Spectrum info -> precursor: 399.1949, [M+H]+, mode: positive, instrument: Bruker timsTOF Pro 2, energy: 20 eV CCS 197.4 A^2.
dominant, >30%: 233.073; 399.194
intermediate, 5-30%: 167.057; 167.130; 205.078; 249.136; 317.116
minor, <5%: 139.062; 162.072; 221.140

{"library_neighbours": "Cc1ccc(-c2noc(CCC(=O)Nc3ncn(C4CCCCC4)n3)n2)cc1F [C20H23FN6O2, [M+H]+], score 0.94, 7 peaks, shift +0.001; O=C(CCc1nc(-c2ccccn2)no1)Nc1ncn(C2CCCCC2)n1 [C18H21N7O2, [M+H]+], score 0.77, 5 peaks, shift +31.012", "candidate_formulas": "C20H23FN6O2 (+2.4 ppm), C12H28ClFN10S (-3.9 ppm), C17H29F3N2O3S (+6.3 ppm); 91 CHNOPSFCl formulas within 10 ppm", "formula": "C20H23FN6O2", "groups": "amide; benzene ring; aryl fluoride", "smiles": "Cc1cc(-c2noc(CCC(=O)Nc3ncn(C4CCCCC4)n3)n2)ccc1F"}
